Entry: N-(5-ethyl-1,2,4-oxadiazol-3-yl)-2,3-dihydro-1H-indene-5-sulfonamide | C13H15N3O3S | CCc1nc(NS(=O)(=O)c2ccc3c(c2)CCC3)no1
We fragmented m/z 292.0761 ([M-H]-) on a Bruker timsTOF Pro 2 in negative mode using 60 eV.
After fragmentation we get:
63.963 | 100 / 117.071 | 65 / 133.066 | 36 / 157.076 | 8 / 181.032 | 16 / 221.040 | 18 / 222.038 | 2
Ion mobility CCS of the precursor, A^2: 171.4
